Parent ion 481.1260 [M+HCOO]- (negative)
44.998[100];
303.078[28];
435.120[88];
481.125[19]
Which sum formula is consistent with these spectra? C22H25ClO7
Q: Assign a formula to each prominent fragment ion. 435.120 C22H24ClO7-, 303.078 C17H16ClO3-
Which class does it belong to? Benzenoids > Benzene and substituted derivatives > Diphenylmethanes
Structure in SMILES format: CCOc1ccc(Cc2cc(C34OCC(CO)(O3)C(O)C(O)C4O)ccc2Cl)cc1
Name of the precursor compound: Ertugliflozin
Instrument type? Orbitrap ID-X
Energy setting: NCE 15%
